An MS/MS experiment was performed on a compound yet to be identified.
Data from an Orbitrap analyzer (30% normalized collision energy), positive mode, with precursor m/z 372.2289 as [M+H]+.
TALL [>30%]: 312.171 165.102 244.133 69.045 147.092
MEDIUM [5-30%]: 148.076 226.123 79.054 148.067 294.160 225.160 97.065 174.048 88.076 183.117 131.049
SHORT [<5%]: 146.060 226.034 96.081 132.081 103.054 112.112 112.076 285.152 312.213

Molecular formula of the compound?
C21H29N3O3
SMILES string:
O=C(Cc1ccccc1COC(C)C)NC1CC(Cn2cccn2)CC1O
